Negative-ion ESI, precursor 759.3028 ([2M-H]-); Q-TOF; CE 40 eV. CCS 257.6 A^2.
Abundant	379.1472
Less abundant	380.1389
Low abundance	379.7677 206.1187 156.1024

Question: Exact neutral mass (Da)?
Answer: 380.1548
Question: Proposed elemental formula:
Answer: C19H22F2N2O4
Question: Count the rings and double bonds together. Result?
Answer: 9
Question: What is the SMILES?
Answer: O=C(O)CCC1CCCN(C(=O)C2CC(=O)N(c3cc(F)cc(F)c3)C2)C1
